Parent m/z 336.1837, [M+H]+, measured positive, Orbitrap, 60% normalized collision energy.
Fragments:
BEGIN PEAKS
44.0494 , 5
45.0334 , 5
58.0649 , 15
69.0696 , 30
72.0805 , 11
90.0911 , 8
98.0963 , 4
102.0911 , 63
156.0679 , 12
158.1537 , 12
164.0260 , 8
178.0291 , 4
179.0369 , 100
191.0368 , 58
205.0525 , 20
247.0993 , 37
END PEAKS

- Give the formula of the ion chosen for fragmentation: C18H27ClN3O+
- Fragment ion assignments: 247.0993 C14H16ClN2+; 191.0368 C10H8ClN2+; 179.0369 C9H8ClN2+; 102.0911 C5H12NO+; 69.0696 C5H9+
- What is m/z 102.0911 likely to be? C5H12NO+
- m/z 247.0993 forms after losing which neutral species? C4H11NO
- Give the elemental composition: C18H26ClN3O
- From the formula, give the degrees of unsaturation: 7
- Compound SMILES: CCN(CCO)CCCC(C)Nc1ccnc2cc(Cl)ccc12
- Common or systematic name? Hydroxychloroquine
